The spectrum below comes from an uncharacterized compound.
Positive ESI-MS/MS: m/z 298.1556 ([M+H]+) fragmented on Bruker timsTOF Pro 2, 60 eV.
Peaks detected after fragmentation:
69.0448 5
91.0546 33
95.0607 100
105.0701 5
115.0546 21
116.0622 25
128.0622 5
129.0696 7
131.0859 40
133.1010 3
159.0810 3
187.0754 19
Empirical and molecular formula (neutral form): C17H19N3O2
Write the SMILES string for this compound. Cc1ccc(C)c2c(C)c(C(=O)NC(C)c3ncc[nH]3)oc12
